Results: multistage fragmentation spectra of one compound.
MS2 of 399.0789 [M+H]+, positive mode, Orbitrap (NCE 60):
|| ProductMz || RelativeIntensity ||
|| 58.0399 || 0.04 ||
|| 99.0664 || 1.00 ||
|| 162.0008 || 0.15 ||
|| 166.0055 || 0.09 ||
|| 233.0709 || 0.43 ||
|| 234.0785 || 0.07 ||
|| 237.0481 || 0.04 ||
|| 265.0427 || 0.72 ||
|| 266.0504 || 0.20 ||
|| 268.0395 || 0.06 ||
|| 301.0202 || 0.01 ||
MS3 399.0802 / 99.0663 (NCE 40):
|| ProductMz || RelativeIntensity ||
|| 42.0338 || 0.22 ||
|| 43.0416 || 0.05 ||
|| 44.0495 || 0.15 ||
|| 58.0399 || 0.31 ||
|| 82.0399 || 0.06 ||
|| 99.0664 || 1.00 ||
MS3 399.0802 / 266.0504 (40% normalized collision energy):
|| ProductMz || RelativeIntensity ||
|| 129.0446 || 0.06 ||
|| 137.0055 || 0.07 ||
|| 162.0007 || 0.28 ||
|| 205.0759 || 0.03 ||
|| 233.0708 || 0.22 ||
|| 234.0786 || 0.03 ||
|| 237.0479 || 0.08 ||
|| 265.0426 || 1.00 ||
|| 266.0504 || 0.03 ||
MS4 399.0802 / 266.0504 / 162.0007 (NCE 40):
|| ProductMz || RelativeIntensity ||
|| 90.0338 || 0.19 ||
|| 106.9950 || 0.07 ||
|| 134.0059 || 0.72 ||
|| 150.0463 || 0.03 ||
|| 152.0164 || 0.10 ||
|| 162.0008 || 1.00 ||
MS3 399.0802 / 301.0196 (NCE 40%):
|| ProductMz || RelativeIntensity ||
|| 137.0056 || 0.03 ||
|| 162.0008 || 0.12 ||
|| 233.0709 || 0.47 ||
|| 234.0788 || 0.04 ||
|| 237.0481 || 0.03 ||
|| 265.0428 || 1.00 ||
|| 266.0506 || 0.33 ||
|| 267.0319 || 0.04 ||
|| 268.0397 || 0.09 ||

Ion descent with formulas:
C18H16ClN6OS+, minus C15H9ClN2OS gives C3H7N4+
C18H16ClN6OS+, minus C3H6N4 gives C15H10ClN2OS+
Which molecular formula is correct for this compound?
C18H15ClN6OS
Give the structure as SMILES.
Cc1nnc(SCc2nc3ccccc3c(=O)n2-c2ccccc2Cl)n1N
